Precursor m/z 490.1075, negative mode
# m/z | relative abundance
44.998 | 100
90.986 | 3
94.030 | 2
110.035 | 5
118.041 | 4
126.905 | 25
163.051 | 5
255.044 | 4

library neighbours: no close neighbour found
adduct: [M+HCOO]-
candidate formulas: C17H22ClFN5O4P (+2.5 ppm), C24H17ClFN5O (-2.9 ppm), C21H20FN3O5S (-3.3 ppm), C20H12F5N7 (+4.2 ppm); 142 CHNOPSFCl formulas within 5 ppm
formula: C21H20FN3O5S
class: Organoheterocyclic compounds > Pyridines and derivatives > Pyridinecarboxylic acids and derivatives
name: Basmisanil
smiles: Cc1onc(-c2ccc(F)cc2)c1COc1ccc(C(=O)N2CCS(=O)(=O)CC2)cn1
instrument: Orbitrap ID-X
collision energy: 60% (normalized)
